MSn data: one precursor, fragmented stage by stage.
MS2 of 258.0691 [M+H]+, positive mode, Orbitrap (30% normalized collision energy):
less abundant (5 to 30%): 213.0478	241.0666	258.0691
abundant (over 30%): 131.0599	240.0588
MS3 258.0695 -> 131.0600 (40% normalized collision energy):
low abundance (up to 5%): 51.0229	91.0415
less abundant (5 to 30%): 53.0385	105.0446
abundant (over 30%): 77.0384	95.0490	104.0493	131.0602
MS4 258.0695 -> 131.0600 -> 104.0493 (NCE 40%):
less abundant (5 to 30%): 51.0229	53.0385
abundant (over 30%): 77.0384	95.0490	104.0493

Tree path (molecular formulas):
C13H12N3OS+ -(C5H5NOS)-> C8H7N2+ -(CHN)-> C7H6N+
FORMULA	C13H11N3OS
SMILES	s1cccc1C(Cc1nc2ccccc2[nH]1)=NO
